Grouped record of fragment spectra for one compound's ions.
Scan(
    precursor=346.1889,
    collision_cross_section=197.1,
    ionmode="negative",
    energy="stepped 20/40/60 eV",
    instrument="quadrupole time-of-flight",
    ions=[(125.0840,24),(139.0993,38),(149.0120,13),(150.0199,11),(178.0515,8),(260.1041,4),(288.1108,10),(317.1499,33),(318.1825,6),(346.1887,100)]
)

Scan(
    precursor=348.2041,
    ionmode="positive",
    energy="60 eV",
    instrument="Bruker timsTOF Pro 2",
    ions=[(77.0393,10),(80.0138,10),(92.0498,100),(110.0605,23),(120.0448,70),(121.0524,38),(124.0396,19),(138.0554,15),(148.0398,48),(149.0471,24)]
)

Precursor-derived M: 347.1962 from 346.1889 as [M-H]-, 347.1968 from 348.2041 as [M+H]+.
- what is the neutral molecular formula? C17H25N5O3
- For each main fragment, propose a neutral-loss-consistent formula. from the [M-H]- precursor, 317.1499 C15H19N5O3-; 288.1108 C13H14N5O3-; 178.0515 C9H8NO3-; 139.0993 C6H11N4-; 125.0840 C5H9N4-
- Please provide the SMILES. CCOc1ccc(NC(=O)Cn2nnnc2C(C)(C)C)cc1OCC
